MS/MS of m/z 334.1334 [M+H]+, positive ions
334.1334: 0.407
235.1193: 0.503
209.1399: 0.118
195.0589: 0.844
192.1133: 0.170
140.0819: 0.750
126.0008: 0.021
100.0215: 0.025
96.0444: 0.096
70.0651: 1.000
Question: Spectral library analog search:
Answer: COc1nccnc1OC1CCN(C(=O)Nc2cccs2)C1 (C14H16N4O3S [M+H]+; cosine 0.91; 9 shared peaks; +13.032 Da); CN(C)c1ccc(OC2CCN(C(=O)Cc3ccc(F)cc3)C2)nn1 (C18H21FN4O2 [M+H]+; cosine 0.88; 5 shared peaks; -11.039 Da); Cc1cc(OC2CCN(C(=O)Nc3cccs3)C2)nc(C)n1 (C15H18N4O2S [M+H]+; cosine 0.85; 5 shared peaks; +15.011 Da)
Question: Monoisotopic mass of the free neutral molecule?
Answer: 333.1259
Question: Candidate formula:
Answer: C15H19N5O2S
Question: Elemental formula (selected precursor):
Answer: C15H20N5O2S+
Question: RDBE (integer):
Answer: 9
Question: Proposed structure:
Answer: CN(C)c1ccc(OC2CCN(C(=O)Nc3cccs3)C2)nn1
Question: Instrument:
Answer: Orbitrap ID-X
Question: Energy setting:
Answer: NCE 20
